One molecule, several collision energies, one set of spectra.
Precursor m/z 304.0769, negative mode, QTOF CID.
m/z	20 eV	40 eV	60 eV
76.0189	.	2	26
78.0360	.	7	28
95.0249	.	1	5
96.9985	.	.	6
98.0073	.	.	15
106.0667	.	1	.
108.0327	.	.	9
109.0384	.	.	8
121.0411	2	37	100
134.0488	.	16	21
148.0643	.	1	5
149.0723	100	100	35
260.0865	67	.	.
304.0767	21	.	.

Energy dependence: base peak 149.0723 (C8H9N2O-) at low CE -> 121.0411 (C6H5N2O-) at high CE.
adduct	[M-H]-
fragments	260.0865 C13H14N3OS-; 149.0723 C8H9N2O-; 134.0488 C7H6N2O-; 121.0411 C6H5N2O-; 98.0073 C4H4NS-; 78.0360 C5H4N-; 76.0189 C5H2N-
formula	C14H15N3O3S
smiles	CCN(CCc1nccs1)C(=O)c1ccc(C(=O)O)cn1
name	6-{ethyl[2-(1,3-thiazol-2-yl)ethyl]carbamoyl}pyridine-3-carboxylic acid
